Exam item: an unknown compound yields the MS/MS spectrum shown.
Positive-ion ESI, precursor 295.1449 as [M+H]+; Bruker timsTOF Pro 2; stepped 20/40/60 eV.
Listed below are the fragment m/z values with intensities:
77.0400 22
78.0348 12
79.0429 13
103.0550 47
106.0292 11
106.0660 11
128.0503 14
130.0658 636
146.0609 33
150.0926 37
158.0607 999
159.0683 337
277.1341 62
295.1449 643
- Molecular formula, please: C18H18N2O2
- Inferred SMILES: OCCc1ccc(NCc2ccc(-c3cccnc3)o2)cc1
